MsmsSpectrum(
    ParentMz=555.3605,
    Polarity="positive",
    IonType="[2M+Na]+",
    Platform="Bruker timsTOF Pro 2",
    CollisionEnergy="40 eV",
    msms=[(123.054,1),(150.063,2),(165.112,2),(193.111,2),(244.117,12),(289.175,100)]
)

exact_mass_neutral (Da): 266.1855. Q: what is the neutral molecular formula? C12H22N6O. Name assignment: 1-(2-aminoethyl)-N-[2-cyclopropyl-2-(dimethylamino)ethyl]-1H-1,2,3-triazole-4-carboxamide. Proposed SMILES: CN(C)C(CNC(=O)c1cn(CCN)nn1)C1CC1.
